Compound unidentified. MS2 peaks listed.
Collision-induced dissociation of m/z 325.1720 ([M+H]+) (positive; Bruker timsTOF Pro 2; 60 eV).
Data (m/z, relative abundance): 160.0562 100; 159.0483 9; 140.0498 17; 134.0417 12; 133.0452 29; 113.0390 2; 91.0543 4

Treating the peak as [M+H]+ leaves a neutral of 325.1720 - 1.0073 = 324.1647 Da.
formula_candidates=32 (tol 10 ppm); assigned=C20H21FN2O; error=+2.9 ppm; rdbe=11
Major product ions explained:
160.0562 C10H7FN+, loss of C10H15NO
159.0483 C10H6FN+, loss of C10H16NO
140.0498 C10H6N+, loss of C10H16FNO
91.0543 C7H7+, loss of C13H15FN2O; benzyl/tropylium
For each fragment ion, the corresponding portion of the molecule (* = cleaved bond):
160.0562 *Cc1cc(F)cc2cccnc12
159.0483 *Cc1cc(F)cc2cccnc12
140.0498 *Cc1cc(*)cc2cccnc12
91.0543 *Cc1ccccc1
Record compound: 1-{[(6-fluoroquinolin-8-yl)methyl](methyl)amino}-3-phenylpropan-2-ol [C20H21FN2O] CN(Cc1cc(F)cc2cccnc12)CC(O)Cc1ccccc1
Remember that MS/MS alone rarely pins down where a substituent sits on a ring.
